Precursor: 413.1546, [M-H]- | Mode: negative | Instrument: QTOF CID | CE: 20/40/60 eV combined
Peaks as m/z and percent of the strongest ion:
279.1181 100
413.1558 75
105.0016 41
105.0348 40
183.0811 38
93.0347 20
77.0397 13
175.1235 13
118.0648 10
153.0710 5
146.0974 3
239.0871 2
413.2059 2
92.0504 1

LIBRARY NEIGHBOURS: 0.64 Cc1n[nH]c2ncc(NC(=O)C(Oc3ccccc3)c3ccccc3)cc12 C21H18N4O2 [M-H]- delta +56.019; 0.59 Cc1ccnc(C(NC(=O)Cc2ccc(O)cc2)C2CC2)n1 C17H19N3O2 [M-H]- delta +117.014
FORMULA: C22H26N2O4S
SMILES: O=C(NC1CCN(S(=O)(=O)C2CC2)CC1)C(Oc1ccccc1)c1ccccc1
